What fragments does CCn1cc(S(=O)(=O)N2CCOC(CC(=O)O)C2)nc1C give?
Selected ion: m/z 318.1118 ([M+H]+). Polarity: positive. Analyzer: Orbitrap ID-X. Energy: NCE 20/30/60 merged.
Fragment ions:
56.049 38
82.065 13
85.052 8
109.076 10
110.060 100
157.043 11
191.048 47
318.112 74
